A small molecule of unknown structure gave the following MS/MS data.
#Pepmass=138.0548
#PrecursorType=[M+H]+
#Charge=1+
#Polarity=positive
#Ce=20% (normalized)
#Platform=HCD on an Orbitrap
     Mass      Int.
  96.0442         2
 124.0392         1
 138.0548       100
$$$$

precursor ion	C7H8NO2+
formula	C7H7NO2
rdbe	5
np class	Alkaloids / Nicotinic acid alkaloids
smiles	COC(=O)c1cccnc1
name	Methyl nicotinate
reported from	Annona muricata
